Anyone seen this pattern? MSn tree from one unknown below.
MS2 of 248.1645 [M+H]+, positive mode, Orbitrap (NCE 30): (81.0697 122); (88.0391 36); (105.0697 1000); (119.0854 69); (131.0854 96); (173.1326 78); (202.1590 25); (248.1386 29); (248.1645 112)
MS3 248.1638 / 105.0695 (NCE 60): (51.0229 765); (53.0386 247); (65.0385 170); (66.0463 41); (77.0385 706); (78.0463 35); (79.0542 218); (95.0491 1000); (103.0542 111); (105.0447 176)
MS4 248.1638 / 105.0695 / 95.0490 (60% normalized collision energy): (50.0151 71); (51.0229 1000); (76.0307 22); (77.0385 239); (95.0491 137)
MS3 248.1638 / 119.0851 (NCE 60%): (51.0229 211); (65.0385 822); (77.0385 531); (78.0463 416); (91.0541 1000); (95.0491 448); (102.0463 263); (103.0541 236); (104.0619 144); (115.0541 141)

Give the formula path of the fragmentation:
C15H22NO2+, minus C7H13NO2 gives C8H9+
C15H22NO2+, minus C6H11NO2 gives C9H11+
Question: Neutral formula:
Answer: C15H21NO2
Question: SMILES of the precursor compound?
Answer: Cc1ccc(C2C(C)CCCN2CC(=O)O)cc1
